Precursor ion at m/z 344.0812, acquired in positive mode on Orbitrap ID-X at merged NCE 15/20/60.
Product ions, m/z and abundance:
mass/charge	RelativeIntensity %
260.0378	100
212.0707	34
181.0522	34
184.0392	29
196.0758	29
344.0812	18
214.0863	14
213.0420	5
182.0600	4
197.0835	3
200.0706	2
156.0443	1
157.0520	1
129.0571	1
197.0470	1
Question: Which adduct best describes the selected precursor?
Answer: [M+H]+
Question: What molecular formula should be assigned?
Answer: C15H13N5O3S
Question: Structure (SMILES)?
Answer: C1(=O)c2cccc3c(S(=O)(=O)Nc4ncn[nH]4)ccc(c23)N1CC
